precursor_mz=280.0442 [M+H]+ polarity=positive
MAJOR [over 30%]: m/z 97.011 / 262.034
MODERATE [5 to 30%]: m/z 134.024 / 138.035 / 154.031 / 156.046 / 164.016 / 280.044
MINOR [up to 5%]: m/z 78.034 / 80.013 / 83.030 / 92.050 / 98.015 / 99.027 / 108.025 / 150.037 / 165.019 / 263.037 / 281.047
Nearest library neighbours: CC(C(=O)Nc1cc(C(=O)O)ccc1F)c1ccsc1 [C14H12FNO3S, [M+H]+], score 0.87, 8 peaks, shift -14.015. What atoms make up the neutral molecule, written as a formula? C13H10FNO3S. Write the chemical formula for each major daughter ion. 262.034 C13H9FNO2S+, 156.046 C7H7FNO2+, 154.031 C7H5FNO2+, 138.035 C7H5FNO+, 134.024 C7H4NO2+. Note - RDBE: 9. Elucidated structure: O=C(Cc1ccsc1)Nc1ccc(F)c(C(=O)O)c1. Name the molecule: 2-fluoro-5-[2-(thiophen-3-yl)acetamido]benzoic acid. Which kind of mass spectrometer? Bruker timsTOF Pro 2. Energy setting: stepped 20/40/60 eV. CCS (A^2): 164.0.
